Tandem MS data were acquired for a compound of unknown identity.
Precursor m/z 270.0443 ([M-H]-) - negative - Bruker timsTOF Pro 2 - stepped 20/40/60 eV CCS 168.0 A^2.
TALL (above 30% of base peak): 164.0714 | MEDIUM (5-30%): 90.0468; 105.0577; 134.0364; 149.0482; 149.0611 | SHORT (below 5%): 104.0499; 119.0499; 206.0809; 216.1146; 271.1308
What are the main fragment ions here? 134.0364 C8H6O2-; 90.0468 C7H6-
Give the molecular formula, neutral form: C11H13NO5S
What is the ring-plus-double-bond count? 6
Groups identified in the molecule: ester; amide; sulfone; methoxy; benzene ring
Top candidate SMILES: CNC(=O)CS(=O)(=O)c1ccc(C(=O)OC)cc1
What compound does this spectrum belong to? methyl 4-[(methylcarbamoyl)methanesulfonyl]benzoate
